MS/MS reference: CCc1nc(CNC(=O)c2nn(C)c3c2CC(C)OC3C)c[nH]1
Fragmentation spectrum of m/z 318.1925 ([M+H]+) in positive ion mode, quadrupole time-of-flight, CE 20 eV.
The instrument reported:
97.0761 | 23
109.0764 | 999
193.0979 | 468
210.1244 | 806
318.1930 | 983
Collision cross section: 182.8
